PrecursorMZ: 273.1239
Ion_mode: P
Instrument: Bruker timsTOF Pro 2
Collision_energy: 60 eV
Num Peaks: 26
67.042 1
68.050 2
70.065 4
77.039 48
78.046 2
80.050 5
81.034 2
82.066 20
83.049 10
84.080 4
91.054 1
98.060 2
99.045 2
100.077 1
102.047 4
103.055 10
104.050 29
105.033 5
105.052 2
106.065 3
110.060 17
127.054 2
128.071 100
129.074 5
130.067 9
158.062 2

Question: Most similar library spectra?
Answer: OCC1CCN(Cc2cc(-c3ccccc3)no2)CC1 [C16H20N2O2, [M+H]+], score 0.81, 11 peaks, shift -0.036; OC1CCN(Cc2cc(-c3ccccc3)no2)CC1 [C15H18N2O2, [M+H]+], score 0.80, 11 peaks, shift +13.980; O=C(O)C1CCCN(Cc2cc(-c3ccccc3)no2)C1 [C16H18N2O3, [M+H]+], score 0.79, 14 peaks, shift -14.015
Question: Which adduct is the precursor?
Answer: [M+H]+
Question: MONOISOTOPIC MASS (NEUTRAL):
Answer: 272.1161
Question: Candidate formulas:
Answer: C7H18ClFN6O2 (+0.9 ppm), C9H22Cl2N4O (-1.6 ppm), C15H16N2O3 (+2.0 ppm), C13H13FN6 (-7.2 ppm); 27 CHNOPSFCl formulas within 10 ppm
Question: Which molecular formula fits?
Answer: C15H16N2O3
Question: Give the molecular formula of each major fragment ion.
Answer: 128.071 C6H10NO2+; 110.060 C6H8NO+; 83.049 C5H7O+; 82.066 C5H8N+; 77.039 C6H5+
Question: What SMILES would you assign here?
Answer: O=C(O)C1CCN(Cc2cc(-c3ccccc3)no2)C1
